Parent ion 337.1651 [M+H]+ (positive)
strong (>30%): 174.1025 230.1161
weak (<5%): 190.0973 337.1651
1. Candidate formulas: C14H21ClN8 (+0.2 ppm), C19H20N4O2 (-2.4 ppm), C10H22FN8O2P (-2.7 ppm), C17H19F3N4 (+4.9 ppm); 22 CHNOPSFCl formulas within 5 ppm
2. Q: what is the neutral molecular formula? C19H20N4O2
3. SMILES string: Cc1cccc(OCc2nc(-c3ccnc(N4CCCC4)c3)no2)c1
4. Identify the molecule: 4-{5-[(3-METHYLPHENOXY)METHYL]-1,2,4-OXADIAZOL-3-YL}-2-(PYRROLIDIN-1-YL)PYRIDINE
5. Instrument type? Orbitrap ID-X
6. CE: NCE 45%
